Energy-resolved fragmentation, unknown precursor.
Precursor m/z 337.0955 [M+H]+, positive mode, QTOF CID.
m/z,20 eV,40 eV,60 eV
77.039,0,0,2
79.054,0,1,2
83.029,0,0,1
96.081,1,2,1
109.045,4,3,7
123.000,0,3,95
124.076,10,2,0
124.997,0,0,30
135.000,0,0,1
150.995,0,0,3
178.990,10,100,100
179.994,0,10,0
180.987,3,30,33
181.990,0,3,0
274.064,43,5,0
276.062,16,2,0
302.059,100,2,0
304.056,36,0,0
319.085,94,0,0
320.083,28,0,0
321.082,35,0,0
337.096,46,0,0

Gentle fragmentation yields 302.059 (C16H13ClNO3+) as the main ion, while stronger fragmentation makes 178.990 (C9H4ClO2+) the main ion.
Formula	C16H17ClN2O4
Smiles	NC(=O)CC1(O)CCCN(C(=O)c2cc3cc(Cl)ccc3o2)C1
Name	2-[1-(5-chloro-1-benzofuran-2-carbonyl)-3-hydroxypiperidin-3-yl]acetamide
